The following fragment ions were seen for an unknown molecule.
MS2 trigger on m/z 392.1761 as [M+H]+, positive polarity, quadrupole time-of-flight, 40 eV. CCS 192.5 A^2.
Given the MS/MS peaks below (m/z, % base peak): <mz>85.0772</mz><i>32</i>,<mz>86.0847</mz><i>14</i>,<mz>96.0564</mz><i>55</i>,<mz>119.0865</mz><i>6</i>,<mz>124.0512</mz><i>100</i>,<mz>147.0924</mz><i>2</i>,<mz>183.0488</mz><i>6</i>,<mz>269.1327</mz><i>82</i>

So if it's [M+H]+, the molecule itself is 392.1761 - 1.0073 = 391.1688 Da.
Taking C18H25N5O3S from the 98 candidates at 10 ppm (+2.6 ppm error, RDBE 9).
Fragment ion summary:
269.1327 C13H21N2O2S+, loss of C5H5N3O
124.0512 C5H6N3O+, loss of C13H20N2O2S
96.0564 C4H6N3+, loss of C14H20N2O3S
86.0847 C4H10N2+, loss of C14H16N3O3S
85.0772 C4H9N2+, loss of C14H17N3O3S
The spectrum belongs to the C18H25N5O3S compound CC(C)c1ccc(S(=O)(=O)N2CCN(C(=O)CCc3nnc[nH]3)CC2)cc1.
Heads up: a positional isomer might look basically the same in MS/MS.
